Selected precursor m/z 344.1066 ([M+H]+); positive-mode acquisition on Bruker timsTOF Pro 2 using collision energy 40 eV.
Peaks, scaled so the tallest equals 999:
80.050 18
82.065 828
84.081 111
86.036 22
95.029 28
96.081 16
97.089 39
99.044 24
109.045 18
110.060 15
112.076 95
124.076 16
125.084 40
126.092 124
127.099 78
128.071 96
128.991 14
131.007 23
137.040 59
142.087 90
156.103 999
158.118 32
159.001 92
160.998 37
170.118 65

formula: C16H19ClFNO4
smiles: CCOC(=O)C1CCN(C(=O)COc2ccc(F)cc2Cl)CC1
